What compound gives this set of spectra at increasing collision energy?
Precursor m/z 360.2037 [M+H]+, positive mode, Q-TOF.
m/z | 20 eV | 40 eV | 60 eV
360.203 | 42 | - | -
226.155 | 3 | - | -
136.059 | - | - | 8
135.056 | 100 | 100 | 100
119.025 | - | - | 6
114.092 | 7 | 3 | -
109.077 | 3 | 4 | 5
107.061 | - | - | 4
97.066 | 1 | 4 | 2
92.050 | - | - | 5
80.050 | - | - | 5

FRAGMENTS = 135.056 C7H7N2O+
FORMULA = C18H25N5O3
SMILES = Cc1ccc(NC(=O)NC(c2nc(C(C)C)no2)C2CCOCC2)cn1
